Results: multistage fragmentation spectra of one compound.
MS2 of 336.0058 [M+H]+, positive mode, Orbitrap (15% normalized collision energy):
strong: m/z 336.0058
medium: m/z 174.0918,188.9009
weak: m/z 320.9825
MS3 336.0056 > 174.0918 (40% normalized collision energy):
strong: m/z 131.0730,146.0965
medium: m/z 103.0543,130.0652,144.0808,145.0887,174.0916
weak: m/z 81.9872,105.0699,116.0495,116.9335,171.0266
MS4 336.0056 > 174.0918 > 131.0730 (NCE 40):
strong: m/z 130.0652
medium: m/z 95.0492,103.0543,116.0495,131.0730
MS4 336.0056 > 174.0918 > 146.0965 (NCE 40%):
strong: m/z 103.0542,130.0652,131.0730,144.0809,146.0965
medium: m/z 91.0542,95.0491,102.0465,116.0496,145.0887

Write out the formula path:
C15H15BrNOS+ -(C4H3BrS)-> C11H12NO+ -(C2H3O)-> C9H9N+
C15H15BrNOS+ -(C4H3BrS)-> C11H12NO+ -(CO)-> C10H12N+
Formula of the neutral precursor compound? C15H14BrNOS. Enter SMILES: CN(C)c1ccc(C=CC(=O)c2ccc(Br)s2)cc1.
